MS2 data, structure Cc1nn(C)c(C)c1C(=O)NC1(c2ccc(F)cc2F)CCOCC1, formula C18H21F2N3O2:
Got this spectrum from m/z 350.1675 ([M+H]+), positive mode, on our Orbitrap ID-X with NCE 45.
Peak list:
# Dominant
111.0916 [C6H11N2+], 137.0710 [C7H9N2O+], 154.0976 [C7H12N3O+]
# Intermediate
127.0354 [C7H5F2+], 153.0511 [C9H7F2+], 167.0669 [C10H9F2+]
# Minor
70.0651 [C4H8N+], 141.0511 [C8H7F2+]
